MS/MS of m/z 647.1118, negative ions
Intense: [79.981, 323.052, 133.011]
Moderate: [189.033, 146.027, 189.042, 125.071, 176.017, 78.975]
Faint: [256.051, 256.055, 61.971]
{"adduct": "[2M-H]-", "formula": "C14H16N2O3S2", "smiles": "NS(=O)(=O)CC1CCN(C(=O)c2cc3ccccc3s2)C1", "instrument": "Bruker timsTOF Pro 2", "collision_energy": "60 eV", "ccs": "236.5"}
